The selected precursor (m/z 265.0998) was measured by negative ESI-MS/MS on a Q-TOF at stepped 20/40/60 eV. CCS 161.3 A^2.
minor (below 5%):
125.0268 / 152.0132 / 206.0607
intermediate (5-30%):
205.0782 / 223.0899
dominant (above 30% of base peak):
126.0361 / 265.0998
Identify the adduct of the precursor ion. [M-H]-. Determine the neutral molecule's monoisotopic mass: 266.1067. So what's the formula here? C13H15FN2O3. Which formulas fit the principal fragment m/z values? 223.0899 C11H12FN2O2-; 205.0782 C11H10FN2O-; 126.0361 C6H5FNO-. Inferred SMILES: CC(=O)N1CCC(C(=O)Nc2cccc(F)c2O)C1.
